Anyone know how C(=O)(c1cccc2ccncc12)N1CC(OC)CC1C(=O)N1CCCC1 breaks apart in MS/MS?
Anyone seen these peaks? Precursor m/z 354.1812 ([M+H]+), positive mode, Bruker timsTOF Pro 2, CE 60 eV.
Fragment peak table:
Short, ≤ 5 % at m/z 77.0395,146.0607.
Medium, 5–30 % at m/z 101.0392.
Tall, > 30 % at m/z 128.0503,156.0452.
Ion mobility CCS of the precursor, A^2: 184.8
